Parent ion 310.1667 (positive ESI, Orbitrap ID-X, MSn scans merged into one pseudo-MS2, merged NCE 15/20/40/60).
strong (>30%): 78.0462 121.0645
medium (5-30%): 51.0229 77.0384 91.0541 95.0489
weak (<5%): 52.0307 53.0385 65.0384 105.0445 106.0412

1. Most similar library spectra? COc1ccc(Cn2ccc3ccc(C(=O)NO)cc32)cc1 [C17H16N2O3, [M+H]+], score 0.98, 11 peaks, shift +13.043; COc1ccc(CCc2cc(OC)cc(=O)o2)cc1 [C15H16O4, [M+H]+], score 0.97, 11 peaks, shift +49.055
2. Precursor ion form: [M+H]+
3. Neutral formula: C17H19N5O
4. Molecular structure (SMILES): c1(N2CC(N(C)Cc3ccc(OC)cc3)C2)nccnc1C#N
